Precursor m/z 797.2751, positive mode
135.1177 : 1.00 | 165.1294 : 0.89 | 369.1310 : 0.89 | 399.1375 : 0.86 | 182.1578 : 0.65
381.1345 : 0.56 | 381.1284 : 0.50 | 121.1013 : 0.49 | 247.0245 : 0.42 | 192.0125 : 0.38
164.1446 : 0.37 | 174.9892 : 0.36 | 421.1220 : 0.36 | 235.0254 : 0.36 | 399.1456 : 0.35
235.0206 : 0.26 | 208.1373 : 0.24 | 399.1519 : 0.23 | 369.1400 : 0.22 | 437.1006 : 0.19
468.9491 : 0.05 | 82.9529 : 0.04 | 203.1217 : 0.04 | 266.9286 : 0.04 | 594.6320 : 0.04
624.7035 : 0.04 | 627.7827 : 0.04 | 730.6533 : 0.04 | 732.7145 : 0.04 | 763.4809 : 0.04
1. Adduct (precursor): [2M+H]+
2. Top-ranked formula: C18H26N2O4S2
3. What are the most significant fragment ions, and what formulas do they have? 164.1446 C11H18N+; 135.1177 C10H15+; 121.1013 C9H13+
4. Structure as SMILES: CS(=O)(=O)c1ccc(CNC(=O)N2CC3(CCC3)C2C2CCOCC2)s1
5. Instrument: Bruker timsTOF Pro 2
6. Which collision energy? 40 eV
7. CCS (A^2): 263.3
